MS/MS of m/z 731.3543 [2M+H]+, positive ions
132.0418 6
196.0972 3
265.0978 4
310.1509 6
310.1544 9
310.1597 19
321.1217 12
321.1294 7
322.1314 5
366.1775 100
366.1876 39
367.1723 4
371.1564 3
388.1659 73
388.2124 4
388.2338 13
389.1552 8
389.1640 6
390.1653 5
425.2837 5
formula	C21H23N3O3
smiles	CCC(=O)N1CCc2cc(C(=O)Nc3cccc(C(=O)NCC)c3)ccc21
instrument	Bruker timsTOF Pro 2
collision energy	stepped 20/40/60 eV
ccs	280.4
